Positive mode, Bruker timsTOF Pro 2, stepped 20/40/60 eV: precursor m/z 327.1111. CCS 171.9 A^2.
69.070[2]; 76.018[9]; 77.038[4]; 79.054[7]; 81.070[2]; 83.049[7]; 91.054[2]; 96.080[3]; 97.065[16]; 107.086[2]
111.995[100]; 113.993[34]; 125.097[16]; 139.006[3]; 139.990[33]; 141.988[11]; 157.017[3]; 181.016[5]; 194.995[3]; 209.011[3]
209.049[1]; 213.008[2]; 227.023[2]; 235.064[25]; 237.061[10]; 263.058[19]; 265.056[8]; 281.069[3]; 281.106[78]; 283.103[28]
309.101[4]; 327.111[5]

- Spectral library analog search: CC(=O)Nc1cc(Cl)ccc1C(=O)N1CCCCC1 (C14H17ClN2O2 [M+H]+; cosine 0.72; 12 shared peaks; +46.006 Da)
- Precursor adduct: [M+H]+
- Exact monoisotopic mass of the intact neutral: 326.1033
- Which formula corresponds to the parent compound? C15H19ClN2O4
- Product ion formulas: 281.106 C14H18ClN2O2+; 263.058 C13H12ClN2O2+; 235.064 C12H12ClN2O+; 139.990 C6H3ClNO+; 125.097 C8H13O+; 111.995 C5H3ClN+; 97.065 C6H9O+; 76.018 C5H2N+
- SMILES: C1C(OCC)C(C)(C)C1(NC(=O)c1ccc(Cl)cn1)C(=O)O
